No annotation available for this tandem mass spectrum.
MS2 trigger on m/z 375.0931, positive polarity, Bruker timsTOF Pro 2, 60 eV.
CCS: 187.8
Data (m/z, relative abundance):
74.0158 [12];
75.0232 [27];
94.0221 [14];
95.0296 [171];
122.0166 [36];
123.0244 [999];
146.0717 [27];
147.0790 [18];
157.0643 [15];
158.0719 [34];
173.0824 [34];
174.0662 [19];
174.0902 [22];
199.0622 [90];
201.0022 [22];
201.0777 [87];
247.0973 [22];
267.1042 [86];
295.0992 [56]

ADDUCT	[M+H]+
FORMULA	C17H15FN4O3S
SMILES	Cn1cnnc1-c1cccc(NC(=O)c2cc(S(C)(=O)=O)ccc2F)c1
